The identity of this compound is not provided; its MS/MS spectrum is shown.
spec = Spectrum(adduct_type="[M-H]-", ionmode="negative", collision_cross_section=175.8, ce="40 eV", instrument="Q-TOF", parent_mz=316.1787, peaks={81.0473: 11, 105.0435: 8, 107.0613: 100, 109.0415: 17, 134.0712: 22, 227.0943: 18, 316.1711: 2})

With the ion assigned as [M-H]-, the free molecule has mass 316.1787 + 1.0073 = 317.1860.
Candidates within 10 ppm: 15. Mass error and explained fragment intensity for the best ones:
C13H24FN5O3 -1.1 ppm, 90%
C16H23N5O2 +2.5 ppm, 100%
C14H28N3O3P -2.7 ppm, 100%
C11H24ClN9 +5.2 ppm, 95%
Rather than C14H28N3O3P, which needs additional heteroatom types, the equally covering C16H23N5O2 is selected (+2.5 ppm, RDBE 8).
Assign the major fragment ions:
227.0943 C12H11N4O-, loss of C4H11NO
134.0712 C7H8N3-, loss of C9H14N2O2
109.0415 C5H5N2O-, loss of C11H17N3O
107.0613 C6H7N2-, loss of C10H15N3O2
81.0473 C4H5N2-, loss of C12H17N3O2
Bond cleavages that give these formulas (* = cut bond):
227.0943 *C(CNC(=O)c1ccc[nH]1)C(*)c1cnn(C)c1
134.0712 *C(c1cnn(C)c1)N(*)CC
109.0415 *NC(=O)c1ccc[nH]1
81.0473 *c1cnn(C)c1
Structure: C1COC(CNC(=O)c2ccc[nH]2)C(c2cnn(C)c2)N1CC (C16H23N5O2).
